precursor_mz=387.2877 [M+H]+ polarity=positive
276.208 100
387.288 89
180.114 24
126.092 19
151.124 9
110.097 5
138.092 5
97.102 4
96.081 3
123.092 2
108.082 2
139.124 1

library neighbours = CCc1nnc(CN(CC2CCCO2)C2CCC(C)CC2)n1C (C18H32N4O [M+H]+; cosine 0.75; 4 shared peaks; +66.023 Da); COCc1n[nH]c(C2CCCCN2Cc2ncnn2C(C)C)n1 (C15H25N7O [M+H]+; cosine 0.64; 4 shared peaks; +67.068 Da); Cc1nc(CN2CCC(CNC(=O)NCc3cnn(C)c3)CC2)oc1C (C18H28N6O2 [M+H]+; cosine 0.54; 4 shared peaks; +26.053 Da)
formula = C21H34N6O
fragments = 276.208 C16H26N3O+, 180.114 C9H14N3O+, 151.124 C9H15N2+, 110.097 C7H12N+, 97.102 C7H13+
smiles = CCn1c(C)nnc1CN1CCCC(Cc2nc(C3CCCCCC3)no2)C1
instrument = Bruker timsTOF Pro 2
collision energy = stepped 20/40/60 eV
ccs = 194.7
